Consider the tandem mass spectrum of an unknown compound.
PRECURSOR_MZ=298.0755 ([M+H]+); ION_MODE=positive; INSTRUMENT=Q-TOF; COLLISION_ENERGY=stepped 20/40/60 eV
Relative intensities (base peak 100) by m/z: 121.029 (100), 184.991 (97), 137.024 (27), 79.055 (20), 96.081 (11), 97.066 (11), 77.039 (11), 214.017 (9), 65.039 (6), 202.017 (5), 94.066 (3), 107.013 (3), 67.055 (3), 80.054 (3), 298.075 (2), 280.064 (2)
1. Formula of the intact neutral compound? C13H15NO5S
2. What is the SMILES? c12cc(S(=O)(=O)N3CC4C(CO)C4C3)ccc1OCO2
